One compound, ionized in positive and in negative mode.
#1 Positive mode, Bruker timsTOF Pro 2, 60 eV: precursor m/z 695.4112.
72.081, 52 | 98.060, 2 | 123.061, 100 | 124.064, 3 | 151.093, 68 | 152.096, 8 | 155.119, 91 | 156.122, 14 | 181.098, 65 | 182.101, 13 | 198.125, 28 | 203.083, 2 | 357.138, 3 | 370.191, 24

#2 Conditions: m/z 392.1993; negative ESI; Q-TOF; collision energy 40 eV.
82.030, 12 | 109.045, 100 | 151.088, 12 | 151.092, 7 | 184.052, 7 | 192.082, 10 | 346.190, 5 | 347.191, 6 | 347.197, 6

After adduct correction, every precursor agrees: 347.2020 from 695.4112 as [2M+H]+; 347.2011 from 392.1993 as [M+HCOO]-.
Q: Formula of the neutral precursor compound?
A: C19H26FN3O2
Q: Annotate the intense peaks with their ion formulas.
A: from the [2M+H]+ precursor, 155.119 C8H15N2O+; 123.061 C8H8F+; 72.081 C4H10N+
Q: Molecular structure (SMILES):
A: CCC(NC(=O)NCC1CC(=O)N(C2CC2)C1)c1ccc(C)c(F)c1
